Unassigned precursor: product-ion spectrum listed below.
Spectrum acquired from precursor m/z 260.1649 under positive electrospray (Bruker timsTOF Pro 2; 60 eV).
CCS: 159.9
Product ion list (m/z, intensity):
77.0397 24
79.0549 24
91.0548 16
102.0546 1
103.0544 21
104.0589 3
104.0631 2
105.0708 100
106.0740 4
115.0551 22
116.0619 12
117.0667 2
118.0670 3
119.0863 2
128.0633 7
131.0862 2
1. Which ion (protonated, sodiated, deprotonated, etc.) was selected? [M+H]+
2. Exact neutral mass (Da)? 259.1572
3. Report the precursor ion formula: C16H22NO2+
4. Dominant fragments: 105.0708 C8H9+; 79.0549 C6H7+; 77.0397 C6H5+
5. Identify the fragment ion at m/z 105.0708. C8H9+
6. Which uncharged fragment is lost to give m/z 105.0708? C8H13NO2
7. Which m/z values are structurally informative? 91.0548 = benzyl/tropylium; 77.0397 = phenyl
8. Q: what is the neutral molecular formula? C16H21NO2
9. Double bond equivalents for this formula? 7
10. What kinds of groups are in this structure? amide, alcohol, benzene ring
11. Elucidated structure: C1C=CCC1C(=O)NC(CO)Cc1ccc(C)cc1
